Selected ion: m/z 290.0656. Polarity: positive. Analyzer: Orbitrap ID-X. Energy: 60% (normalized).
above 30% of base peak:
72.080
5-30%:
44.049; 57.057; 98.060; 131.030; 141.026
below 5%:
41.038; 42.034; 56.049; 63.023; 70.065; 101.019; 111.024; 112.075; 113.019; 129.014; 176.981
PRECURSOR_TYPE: [M+H]+
Molecule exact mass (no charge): 289.0584
What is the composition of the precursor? C12H14F2NO3S+
Note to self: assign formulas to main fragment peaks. 72.080 C4H10N+, 57.057 C3H7N+, 44.049 C2H6N+
Fragment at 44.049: C2H6N+
Neutral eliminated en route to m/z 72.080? C8H4F2O3S
Proposed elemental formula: C12H13F2NO3S
Total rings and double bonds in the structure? 6
Notes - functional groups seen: amide, sulfone, benzene ring, aryl fluoride
Assigned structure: S(=O)(=O)(CC(=O)N(C)C1CC1)c1cc(F)ccc1F
